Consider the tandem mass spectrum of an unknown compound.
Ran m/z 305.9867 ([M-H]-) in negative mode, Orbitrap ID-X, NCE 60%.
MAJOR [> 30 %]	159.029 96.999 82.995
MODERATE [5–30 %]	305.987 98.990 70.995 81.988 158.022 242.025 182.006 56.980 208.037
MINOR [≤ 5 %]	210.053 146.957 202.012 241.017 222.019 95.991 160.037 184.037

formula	C11H8F3NO2S2
smiles	c1c(NS(=O)(=O)c2cccs2)cccc1C(F)(F)F
